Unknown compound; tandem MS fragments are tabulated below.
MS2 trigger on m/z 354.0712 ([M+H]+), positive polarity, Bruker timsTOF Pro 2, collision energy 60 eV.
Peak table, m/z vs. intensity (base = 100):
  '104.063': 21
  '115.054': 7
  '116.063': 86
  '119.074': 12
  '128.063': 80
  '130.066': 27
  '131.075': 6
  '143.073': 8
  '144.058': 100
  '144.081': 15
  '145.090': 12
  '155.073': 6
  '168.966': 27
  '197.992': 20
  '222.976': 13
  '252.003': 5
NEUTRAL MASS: 353.0627
FRAGMENTS: 144.058 C10H8O+, 128.063 C10H8+, 116.063 C9H8+
FORMULA: C16H20BrNO3
SMILES: CCCC(=O)N1CC(C(=O)OC)C(c2ccc(Br)cc2)C1
